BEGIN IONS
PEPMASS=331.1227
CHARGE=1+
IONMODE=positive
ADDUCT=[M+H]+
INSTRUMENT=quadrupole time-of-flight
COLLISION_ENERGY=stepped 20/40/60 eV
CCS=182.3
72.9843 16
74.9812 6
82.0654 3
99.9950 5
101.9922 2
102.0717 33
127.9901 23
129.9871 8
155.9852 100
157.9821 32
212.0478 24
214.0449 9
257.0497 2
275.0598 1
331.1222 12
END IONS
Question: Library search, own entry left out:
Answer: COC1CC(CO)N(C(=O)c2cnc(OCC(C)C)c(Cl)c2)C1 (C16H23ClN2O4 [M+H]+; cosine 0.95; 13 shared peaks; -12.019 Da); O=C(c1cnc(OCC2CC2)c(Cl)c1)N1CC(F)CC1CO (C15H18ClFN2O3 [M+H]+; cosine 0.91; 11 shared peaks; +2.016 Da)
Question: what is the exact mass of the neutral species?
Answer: 330.1146
Question: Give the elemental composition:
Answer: C15H20ClFN2O3
Question: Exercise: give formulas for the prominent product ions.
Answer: 212.0478 C10H11ClNO2+; 155.9852 C6H3ClNO2+; 127.9901 C5H3ClNO+; 102.0717 C5H9FN+; 99.9950 C4H3ClN+
Question: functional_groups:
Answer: amide, alcohol, pyridine, pyrrolidine, aryl chloride
Question: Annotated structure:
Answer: N1(C(=O)c2cnc(OCC(C)C)c(Cl)c2)CC(F)CC1CO
